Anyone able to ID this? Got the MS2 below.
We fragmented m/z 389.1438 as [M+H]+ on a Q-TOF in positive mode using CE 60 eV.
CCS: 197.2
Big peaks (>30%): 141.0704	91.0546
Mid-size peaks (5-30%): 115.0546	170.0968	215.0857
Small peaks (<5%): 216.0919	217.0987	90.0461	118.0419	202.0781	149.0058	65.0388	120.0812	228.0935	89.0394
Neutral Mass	388.1358
Precursor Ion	C22H21N4OS+
Fragments	170.0968 C12H12N+; 141.0704 C11H9+; 91.0546 C7H7+
Diagnostic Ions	91.0546 = benzyl/tropylium
Formula	C22H20N4OS
Rdbe	15
Groups	amide, thioether, benzene ring
Name	N-methyl-N-[(naphthalen-2-yl)methyl]-4-[(4H-1,2,4-triazol-3-ylsulfanyl)methyl]benzamide
Smiles	CN(Cc1ccc2ccccc2c1)C(=O)c1ccc(CSc2nnc[nH]2)cc1
